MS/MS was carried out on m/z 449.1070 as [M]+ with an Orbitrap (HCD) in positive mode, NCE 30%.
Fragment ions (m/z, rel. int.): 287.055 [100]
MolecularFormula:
C21H21O11+
Parent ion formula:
C21H21O11+
What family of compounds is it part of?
Phenylpropanoids and polyketides > Flavonoids > Flavonoid glycosides
Which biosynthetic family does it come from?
Shikimates and Phenylpropanoids / Flavonoids / Anthocyanidins
Best-matching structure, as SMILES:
OCC1OC(Oc2cc3c(O)cc(O)cc3[o+]c2-c2ccc(O)c(O)c2)C(O)C(O)C1O
